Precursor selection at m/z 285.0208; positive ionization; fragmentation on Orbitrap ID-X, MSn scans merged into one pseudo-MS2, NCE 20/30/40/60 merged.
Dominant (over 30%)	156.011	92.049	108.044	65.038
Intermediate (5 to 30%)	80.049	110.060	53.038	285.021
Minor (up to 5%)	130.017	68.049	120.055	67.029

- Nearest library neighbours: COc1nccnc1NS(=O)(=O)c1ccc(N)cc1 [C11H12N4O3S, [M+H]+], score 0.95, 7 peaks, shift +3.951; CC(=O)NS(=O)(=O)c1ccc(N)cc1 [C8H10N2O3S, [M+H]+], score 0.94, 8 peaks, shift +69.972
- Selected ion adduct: [M+H]+
- Which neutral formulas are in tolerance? C10H9ClN4O2S (+0.2 ppm), C12H6F2O6 (+1.0 ppm), C10H8F4O3S (+1.7 ppm), C18H5ClN2 (-2.1 ppm), C7H13Cl2F3N2S (+2.3 ppm); 27 CHNOPSFCl formulas within 5 ppm
- From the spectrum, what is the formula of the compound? C10H9ClN4O2S
- Top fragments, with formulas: 156.011 C6H6NO2S+, 130.017 C4H5ClN3+, 92.049 C6H6N+
- Molecule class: Benzenoids > Benzene and substituted derivatives > Benzenesulfonamides
- Any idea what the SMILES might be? Nc1ccc(S(=O)(=O)Nc2ccc(Cl)nn2)cc1
- Compound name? Sulfachloropyridazine
